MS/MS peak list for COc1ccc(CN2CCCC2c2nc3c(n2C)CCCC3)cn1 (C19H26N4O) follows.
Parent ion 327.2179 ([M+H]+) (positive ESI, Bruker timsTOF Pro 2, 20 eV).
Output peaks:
30-100% | 327.219; 191.119; 137.108
5-30% | 122.061
0-5% | 258.162; 189.140; 177.140
Collision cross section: 172.0
